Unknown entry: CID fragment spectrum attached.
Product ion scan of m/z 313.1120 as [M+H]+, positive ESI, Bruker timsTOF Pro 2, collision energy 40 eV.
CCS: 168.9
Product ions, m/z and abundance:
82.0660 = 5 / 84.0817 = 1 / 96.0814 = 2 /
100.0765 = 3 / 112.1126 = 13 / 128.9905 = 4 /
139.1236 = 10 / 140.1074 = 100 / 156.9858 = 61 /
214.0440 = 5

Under [M+H]+, neutral M equals 313.1120 - 1.0073 = 312.1047 Da.
47 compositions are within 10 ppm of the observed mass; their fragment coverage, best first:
C10H15F3N4O4 +0.6 ppm, 100%
C15H18ClFN2O2 +2.1 ppm, 100%
C14H18FN2O3P +2.6 ppm, 100%
Fragments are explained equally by C15H18ClFN2O2 and C10H15F3N4O4; identified formula C15H18ClFN2O2 (+2.1 ppm, RDBE 7).
Here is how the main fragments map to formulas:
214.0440 C10H10ClFNO+, loss of C5H9NO
156.9858 C7H3ClFO+, loss of C8H16N2O
140.1074 C8H14NO+, loss of C7H5ClFNO
139.1236 C8H15N2+, loss of C7H4ClFO2
128.9905 C6H3ClF+, loss of C9H16N2O2
112.1126 C7H14N+, loss of C8H5ClFNO2
82.0660 C5H8N+, loss of C10H11ClFNO2
Which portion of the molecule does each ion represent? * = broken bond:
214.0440 *C(C)CNC(=O)c1cccc(F)c1Cl
156.9858 *C(=O)c1cccc(F)c1Cl
140.1074 *CC(C)N1CCCCC1=O
128.9905 *c1cccc(F)c1Cl
Pretty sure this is CC(CNC(=O)c1cccc(F)c1Cl)N1CCCCC1=O - formula checks out as C15H18ClFN2O2.
